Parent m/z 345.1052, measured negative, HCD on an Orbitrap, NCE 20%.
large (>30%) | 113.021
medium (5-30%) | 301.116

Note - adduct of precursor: [M-H]-
What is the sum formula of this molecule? C18H16F2N2O3
Anyone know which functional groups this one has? amide, carbamate, benzene ring, aryl fluoride
Deduced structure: Cc1ccc(N2CC(CNC(=O)c3c(F)cccc3F)OC2=O)cc1
